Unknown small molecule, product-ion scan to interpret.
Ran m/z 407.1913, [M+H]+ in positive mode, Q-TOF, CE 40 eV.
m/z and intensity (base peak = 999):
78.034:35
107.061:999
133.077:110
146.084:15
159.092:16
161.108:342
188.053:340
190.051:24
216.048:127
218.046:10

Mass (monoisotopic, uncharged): 406.1827. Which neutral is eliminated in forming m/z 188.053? C12H17N3O. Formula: C23H26N4OS. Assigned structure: Cc1ccc(-c2ncc(C(=O)N(C)C3CCN(c4ccccn4)CC3)s2)c(C)c1.
